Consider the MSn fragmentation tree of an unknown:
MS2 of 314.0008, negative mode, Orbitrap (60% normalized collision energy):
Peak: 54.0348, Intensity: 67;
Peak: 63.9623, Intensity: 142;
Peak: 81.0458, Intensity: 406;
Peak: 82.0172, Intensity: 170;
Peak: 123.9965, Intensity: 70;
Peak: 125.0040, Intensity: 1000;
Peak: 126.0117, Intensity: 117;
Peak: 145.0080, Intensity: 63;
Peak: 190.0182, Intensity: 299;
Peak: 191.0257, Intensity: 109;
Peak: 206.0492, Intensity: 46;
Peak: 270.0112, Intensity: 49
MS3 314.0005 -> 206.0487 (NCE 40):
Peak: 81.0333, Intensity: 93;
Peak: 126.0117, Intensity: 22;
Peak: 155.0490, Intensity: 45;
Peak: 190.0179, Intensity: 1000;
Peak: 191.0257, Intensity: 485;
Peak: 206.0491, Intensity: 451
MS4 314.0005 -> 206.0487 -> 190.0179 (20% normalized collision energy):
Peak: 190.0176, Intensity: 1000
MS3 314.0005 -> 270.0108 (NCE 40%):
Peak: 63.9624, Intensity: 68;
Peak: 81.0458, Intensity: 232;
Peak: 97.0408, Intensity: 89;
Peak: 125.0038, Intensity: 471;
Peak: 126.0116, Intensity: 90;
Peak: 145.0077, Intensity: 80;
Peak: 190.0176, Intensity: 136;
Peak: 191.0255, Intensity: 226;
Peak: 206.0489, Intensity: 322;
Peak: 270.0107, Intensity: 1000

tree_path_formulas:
C11H9ClN3O4S- -(CO2)-> C10H9ClN3O2S-
{"adduct": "[M-H]-", "formula": "C11H10ClN3O4S", "name": "5-chloro-2-(1-methyl-1H-pyrazole-5-sulfonamido)benzoic acid", "smiles": "Cn1nccc1S(=O)(=O)Nc1ccc(Cl)cc1C(=O)O"}
